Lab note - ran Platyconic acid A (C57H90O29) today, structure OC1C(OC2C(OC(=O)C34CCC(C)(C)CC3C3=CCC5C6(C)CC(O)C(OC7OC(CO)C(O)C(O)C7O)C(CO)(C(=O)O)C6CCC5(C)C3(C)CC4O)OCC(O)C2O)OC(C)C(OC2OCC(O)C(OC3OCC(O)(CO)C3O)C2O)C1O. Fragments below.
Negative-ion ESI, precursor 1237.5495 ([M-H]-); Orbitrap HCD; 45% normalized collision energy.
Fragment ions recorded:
71.0135 (I=61)[C3H3O2-] 85.0292 (I=54)[C4H5O2-] 89.0241 (I=55)[C3H5O3-] 101.0242 (I=40)[C4H5O3-] 113.0242 (I=100)[C5H5O3-] 131.0348 (I=63)[C5H7O4-] 143.0345 (I=32)[C6H7O4-] 205.0701 (I=20)[C8H13O6-] 263.0758 (I=26)[C10H15O8-] 337.1121 (I=27)[C13H21O10-] 379.2995 (I=19) 423.2884 (I=56) 469.1523 (I=30) 485.2900 (I=56)
